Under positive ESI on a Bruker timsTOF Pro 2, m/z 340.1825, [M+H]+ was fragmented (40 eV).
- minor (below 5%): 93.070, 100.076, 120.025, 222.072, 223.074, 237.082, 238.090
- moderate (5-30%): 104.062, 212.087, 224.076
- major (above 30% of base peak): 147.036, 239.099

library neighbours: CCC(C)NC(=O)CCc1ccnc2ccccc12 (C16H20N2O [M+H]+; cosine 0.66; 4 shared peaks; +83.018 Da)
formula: C20H22FN3O
smiles: N#Cc1cc(F)ccc1NCc1ccc(CN2CCC(O)CC2)cc1
